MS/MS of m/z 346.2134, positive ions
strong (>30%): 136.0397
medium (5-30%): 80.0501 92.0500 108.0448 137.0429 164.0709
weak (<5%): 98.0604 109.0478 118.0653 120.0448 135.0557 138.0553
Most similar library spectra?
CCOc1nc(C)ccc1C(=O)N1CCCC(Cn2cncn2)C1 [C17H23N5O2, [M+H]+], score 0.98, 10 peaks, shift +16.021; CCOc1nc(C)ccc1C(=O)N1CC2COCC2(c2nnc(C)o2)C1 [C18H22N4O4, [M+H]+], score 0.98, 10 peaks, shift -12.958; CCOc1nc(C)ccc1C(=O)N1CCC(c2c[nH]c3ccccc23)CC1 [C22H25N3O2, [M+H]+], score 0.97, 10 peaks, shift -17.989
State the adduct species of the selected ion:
[M+H]+
What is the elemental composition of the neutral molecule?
C19H27N3O3
Precursor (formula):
C19H28N3O3+
What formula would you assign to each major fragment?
136.0397 C7H6NO2+; 108.0448 C6H6NO+; 80.0501 C5H6N+
Translate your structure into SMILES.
C1C(NC(=O)c2ccc(C)nc2OCC)CCC1C(=O)N1CCCC1
Which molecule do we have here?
2-ethoxy-6-methyl-N-[(1S,3R)-3-(pyrrolidine-1-carbonyl)cyclopentyl]pyridine-3-carboxamide
MS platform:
Bruker timsTOF Pro 2
CE:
60 eV
Collision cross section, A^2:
189.1
